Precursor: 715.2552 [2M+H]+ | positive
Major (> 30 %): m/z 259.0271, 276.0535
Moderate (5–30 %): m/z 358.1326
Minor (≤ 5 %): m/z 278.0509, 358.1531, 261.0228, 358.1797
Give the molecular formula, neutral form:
C19H20ClN3O2
Assign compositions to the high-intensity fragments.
276.0535 C13H11ClN3O2+, 259.0271 C13H8ClN2O2+
What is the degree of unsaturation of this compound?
11
SMILES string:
O=C(Nc1ccc(Cl)c(C(=O)NC2CCCCC2)c1)c1ccncc1
Instrument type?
Bruker timsTOF Pro 2
Energy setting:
60 eV
Collision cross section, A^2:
267.1
